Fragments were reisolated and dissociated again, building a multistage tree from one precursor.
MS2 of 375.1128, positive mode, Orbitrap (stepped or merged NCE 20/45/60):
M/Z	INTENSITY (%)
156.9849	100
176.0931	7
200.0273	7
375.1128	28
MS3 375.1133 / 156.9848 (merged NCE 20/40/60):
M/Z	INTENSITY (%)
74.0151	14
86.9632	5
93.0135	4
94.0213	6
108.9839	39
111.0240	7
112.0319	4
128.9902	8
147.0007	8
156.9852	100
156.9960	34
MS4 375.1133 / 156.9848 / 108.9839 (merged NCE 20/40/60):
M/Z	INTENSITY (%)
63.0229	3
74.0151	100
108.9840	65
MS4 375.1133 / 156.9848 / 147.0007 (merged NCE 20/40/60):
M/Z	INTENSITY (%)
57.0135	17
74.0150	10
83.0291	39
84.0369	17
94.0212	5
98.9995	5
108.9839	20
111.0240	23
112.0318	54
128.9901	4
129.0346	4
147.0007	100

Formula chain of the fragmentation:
C17H17ClFN6O+, minus C10H14N6 gives C7H3ClFO+, minus CHFO gives C6H2Cl+
1. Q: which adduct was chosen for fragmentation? [M+H]+
2. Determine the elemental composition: C17H16ClFN6O
3. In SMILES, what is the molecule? Cn1cnc2c(N3CCN(C(=O)c4ccc(Cl)cc4F)CC3)ncnc21
